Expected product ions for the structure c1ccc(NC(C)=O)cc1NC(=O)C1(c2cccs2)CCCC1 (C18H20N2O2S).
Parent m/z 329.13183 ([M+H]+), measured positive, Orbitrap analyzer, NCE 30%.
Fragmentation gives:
large (> 30 %): 177.06604, 151.05760, 153.07320
medium (5–30 %): 119.08540, 85.01045, 329.13245, 69.06966, 135.05533
small (≤ 5 %): 91.05405, 311.12192
